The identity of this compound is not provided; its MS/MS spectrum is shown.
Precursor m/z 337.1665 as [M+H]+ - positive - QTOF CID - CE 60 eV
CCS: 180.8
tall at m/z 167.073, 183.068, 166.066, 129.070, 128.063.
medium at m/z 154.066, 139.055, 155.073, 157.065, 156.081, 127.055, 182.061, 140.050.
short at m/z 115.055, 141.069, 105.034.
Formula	C19H20N4O2
Smiles	n1c(C)noc1C1CCN(C(=O)c2c[nH]cc2Cc2ccccc2)C1
